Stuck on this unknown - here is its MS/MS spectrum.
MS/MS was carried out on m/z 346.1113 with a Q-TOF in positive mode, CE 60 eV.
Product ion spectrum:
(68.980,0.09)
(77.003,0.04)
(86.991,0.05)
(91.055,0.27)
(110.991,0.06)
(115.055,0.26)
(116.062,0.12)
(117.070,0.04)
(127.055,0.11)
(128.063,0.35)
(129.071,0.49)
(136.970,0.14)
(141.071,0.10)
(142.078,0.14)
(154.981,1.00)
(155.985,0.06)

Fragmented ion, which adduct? [M+H]+. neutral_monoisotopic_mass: 345.1035. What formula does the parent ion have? C18H20NO4S+. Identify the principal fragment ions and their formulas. 154.981 C6H3O3S+, 142.078 C11H10+, 136.970 C6HO2S+, 129.071 C10H9+, 128.063 C10H8+, 127.055 C10H7+, 115.055 C9H7+, 91.055 C7H7+. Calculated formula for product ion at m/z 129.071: C10H9+. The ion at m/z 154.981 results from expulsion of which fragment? C12H17NO. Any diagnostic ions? 91.055 = benzyl/tropylium. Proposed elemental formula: C18H19NO4S. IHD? 10. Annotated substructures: carboxylic acid, amide, alcohol, benzene ring, thiophene. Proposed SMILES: C(=O)(O)c1csc(C(=O)NCC2(CO)CCC2c2ccccc2)c1.
